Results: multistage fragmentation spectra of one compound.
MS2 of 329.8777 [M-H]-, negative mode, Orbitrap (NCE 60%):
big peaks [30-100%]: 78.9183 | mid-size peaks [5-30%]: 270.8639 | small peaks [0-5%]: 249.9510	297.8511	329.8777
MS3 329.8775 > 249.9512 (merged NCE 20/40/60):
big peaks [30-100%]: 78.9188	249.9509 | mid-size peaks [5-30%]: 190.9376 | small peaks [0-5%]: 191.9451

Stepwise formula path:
C10H6Br2NO2- -(BrH)-> C10H5BrNO2-
Assigned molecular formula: C10H7Br2NO2
Give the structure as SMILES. COC(=O)c1c[nH]c2cc(Br)c(Br)cc12
Name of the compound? methyl 5,6-dibromo-1H-indole-3-carboxylate
